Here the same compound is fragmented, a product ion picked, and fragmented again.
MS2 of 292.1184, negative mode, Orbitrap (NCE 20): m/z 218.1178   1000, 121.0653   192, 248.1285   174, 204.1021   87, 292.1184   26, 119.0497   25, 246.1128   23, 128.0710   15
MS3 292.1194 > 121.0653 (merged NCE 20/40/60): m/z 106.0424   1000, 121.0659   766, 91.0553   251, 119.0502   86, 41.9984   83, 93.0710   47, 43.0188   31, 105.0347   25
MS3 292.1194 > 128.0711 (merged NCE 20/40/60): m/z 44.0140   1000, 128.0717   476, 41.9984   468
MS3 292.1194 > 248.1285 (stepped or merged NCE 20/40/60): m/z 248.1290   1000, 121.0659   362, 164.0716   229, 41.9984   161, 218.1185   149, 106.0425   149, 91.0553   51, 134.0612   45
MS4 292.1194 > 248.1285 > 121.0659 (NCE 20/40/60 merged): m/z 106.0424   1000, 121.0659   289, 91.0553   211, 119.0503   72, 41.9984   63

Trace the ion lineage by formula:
C15H18NO5- -(C7H9NO4)-> C8H9O-
C15H18NO5- -(C9H8O3)-> C6H10NO2-
C15H18NO5- -(CO2)-> C14H18NO3- -(C6H9NO2)-> C8H9O-
ADDUCT: [M-H]-
FORMULA: C15H19NO5
SMILES: COc1cc(C)c(C(=O)NCC2CCCO2)cc1C(=O)O
